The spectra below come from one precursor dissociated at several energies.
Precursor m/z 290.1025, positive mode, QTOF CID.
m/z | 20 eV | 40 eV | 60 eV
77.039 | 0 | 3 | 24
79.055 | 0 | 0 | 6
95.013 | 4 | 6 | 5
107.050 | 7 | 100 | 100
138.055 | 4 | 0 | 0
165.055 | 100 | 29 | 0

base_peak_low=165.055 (C9H9O3+); base_peak_high=107.050 (C7H7O+)
adduct	[M+H]+
formula	C15H15NO5
smiles	O(CC(=O)O)c1ccc(CN(C)C(=O)c2ccco2)cc1
name	2-(4-{[1-(furan-2-yl)-N-methylformamido]methyl}phenoxy)acetic acid
